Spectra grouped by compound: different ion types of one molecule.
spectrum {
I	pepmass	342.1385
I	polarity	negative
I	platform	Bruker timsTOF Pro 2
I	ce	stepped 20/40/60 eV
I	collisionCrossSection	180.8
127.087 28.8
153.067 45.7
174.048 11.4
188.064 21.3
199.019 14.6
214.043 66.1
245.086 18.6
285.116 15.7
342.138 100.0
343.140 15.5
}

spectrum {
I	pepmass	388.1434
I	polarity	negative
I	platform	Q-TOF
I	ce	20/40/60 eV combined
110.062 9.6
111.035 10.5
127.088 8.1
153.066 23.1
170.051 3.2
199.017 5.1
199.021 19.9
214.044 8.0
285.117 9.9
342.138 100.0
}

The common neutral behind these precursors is 343.1458 from 342.1385 as [M-H]-, 343.1452 from 388.1434 as [M+HCOO]-.
Q: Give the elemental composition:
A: C14H19F2N5O3
Q: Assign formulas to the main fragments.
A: from the [M+HCOO]- precursor, 342.138 C14H18F2N5O3-; 285.117 C12H15F2N4O2-; 153.066 C7H9N2O2-; 111.035 C5H4FN2-; 110.062 C6H8NO-
Q: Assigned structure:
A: CNC(=O)C1CCCN1C(=O)CNC(=O)c1cc(C(F)F)n(C)n1
